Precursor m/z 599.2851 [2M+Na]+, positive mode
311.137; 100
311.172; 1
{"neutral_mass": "288.1474", "formula": "C16H20N2O3", "fragments": "311.137 C16H20N2NaO3+", "instrument": "Bruker timsTOF Pro 2", "collision_energy": "20/40/60 eV combined", "ccs": "287.8"}
